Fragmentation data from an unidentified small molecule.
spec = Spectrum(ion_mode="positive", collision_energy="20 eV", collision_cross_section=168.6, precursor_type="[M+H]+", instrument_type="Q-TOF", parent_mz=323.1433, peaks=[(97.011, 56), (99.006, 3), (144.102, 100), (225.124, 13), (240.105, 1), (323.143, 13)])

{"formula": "C16H22N2O3S", "smiles": "Cc1cc(C2CCCN2CC(O)COCc2cccs2)on1", "name": "1-[2-(3-methyl-1,2-oxazol-5-yl)pyrrolidin-1-yl]-3-[(thiophen-2-yl)methoxy]propan-2-ol"}
